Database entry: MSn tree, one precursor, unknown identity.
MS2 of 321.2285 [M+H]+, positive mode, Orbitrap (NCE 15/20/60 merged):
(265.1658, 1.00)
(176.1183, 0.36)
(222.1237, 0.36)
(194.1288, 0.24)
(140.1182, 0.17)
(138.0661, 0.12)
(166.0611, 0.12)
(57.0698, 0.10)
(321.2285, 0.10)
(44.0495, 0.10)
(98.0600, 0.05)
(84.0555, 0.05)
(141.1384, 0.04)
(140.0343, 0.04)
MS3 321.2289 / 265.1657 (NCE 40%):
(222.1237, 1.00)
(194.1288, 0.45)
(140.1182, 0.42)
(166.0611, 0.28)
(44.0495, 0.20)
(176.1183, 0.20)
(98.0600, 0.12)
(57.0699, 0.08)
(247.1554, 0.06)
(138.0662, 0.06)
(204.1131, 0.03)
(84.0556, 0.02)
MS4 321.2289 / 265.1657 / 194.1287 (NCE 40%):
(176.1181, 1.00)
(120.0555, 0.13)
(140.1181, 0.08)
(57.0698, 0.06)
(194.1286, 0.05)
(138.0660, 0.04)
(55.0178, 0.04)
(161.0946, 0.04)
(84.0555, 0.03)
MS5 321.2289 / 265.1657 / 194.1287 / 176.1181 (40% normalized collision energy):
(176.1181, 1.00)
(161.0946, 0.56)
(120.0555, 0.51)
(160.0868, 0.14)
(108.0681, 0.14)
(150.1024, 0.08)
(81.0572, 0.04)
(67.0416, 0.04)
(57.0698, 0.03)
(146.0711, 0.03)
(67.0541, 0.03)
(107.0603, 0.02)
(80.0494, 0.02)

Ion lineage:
C17H29N4O2+, minus C4H8 gives C13H21N4O2+, minus C3H5NO gives C10H16N3O+, minus H2O gives C10H14N3+
1. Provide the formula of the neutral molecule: C17H28N4O2
2. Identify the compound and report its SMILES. C(=O)(Nc1cc(C(C)(C)C)nn1C(C)(C)C)C1CC(=O)N(C)C1
